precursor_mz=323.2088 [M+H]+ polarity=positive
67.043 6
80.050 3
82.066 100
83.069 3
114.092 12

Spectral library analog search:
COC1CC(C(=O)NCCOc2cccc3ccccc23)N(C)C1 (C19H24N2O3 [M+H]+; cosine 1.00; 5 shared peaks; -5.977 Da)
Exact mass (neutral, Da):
322.2005
Which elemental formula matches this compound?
C16H26N4O3
What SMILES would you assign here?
c1(CN2CCN(C(=O)C3CC(OC)CN3C)CC2)cc(C)no1
MS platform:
Bruker timsTOF Pro 2
Energy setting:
60 eV
